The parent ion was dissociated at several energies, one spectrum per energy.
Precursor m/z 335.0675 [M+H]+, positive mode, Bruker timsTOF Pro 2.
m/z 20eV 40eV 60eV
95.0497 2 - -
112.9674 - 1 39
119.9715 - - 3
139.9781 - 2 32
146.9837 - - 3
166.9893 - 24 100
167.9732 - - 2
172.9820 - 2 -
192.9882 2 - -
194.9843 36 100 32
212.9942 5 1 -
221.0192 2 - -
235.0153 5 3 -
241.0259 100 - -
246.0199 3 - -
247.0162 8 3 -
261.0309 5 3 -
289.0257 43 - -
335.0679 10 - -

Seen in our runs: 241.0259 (C7H8F3N2O2S+) tops the low-energy scan, 166.9893 (C4H2F3N2S+) tops the high-energy scan.
formula	C13H13F3N2O3S
smiles	C#CCCCC(=O)Nc1nc(C(=O)OCC)c(C(F)(F)F)s1
